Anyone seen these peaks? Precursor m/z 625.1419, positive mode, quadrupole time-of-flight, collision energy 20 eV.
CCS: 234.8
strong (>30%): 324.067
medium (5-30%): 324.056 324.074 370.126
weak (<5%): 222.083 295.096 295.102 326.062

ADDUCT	[2M+Na]+
NEUTRAL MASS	301.0773
FORMULA	C16H15NO3S
FRAGMENTS	324.067 C16H15NNaO3S+
RDBE	10
